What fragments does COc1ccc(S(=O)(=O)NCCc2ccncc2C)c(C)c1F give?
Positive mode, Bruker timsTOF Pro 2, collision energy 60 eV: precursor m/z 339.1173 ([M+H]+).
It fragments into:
strong (>30%): 96.0373 107.0734 108.0813 109.0452 120.0812 124.0324 139.0560
medium (5-30%): 155.0512
